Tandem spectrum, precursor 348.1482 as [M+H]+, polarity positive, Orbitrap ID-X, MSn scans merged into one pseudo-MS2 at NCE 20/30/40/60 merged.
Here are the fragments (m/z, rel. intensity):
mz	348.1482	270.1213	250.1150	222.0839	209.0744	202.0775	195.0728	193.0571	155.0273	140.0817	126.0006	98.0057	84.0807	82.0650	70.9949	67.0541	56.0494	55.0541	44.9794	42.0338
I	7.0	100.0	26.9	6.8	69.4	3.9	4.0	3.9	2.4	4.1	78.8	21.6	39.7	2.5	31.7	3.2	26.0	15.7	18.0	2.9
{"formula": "C16H21N5O2S", "fragments": "193.0571 C10H11NOS+, 56.0494 C3H6N+, 55.0541 C4H7+", "groups": "amide, piperidine, thiazole", "smiles": "Cc1ncsc1C(=O)N1CCCC(Oc2nccnc2N(C)C)C1"}
